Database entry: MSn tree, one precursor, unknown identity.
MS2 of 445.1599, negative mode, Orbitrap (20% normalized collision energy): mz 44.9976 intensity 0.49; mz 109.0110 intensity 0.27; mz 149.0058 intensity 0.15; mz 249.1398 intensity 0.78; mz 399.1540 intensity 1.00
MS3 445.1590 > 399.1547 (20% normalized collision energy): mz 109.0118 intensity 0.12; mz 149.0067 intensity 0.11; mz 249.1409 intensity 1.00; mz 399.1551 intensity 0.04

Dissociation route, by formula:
C23H26FN2O4S- -(CH2O2)-> C22H24FN2O2S-
1. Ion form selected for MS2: [M+HCOO]-
2. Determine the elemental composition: C22H25FN2O2S
3. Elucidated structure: CC1(C(=O)NCc2cccc(F)c2)CCCN(C(=O)CSc2ccccc2)C1
4. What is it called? N-[(3-FLUOROPHENYL)METHYL]-3-METHYL-1-[2-(PHENYLSULFANYL)ACETYL]PIPERIDINE-3-CARBOXAMIDE
